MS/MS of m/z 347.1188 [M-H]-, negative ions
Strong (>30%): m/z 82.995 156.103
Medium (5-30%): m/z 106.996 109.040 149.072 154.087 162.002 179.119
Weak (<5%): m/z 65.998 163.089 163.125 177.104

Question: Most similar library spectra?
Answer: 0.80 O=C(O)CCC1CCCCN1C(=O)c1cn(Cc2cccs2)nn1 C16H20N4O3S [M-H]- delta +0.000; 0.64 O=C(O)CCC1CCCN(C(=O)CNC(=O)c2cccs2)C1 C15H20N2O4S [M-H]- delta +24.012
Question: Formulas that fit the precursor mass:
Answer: C12H23ClF2N2O5 (-0.8 ppm), C16H20N4O3S (+1.3 ppm), C10H26Cl2N6OS (-1.5 ppm), C13H27ClF2N2S2 (-3.3 ppm), C12H24F3N2O2PS (+3.6 ppm); 86 CHNOPSFCl formulas within 10 ppm
Question: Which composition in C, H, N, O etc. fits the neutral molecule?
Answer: C16H20N4O3S
Question: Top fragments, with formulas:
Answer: 156.103 C8H14NO2-, 154.087 C8H12NO2-, 82.995 C4H3S-
Question: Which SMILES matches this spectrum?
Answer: c1csc(Cn2cc(C(=O)N3CCCC(CCC(=O)O)C3)nn2)c1
Question: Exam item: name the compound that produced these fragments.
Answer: 3-(1-{1-[(thiophen-2-yl)methyl]-1H-1,2,3-triazole-4-carbonyl}piperidin-3-yl)propanoic acid
Question: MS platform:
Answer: Bruker timsTOF Pro 2
Question: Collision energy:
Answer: 40 eV
Question: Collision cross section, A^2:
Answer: 181.1
